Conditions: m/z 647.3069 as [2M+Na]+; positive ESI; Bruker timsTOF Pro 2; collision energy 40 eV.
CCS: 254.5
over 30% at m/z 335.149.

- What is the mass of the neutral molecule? 312.1586
- Which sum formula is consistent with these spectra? C17H20N4O2
- Top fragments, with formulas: 335.149 C17H20N4NaO2+
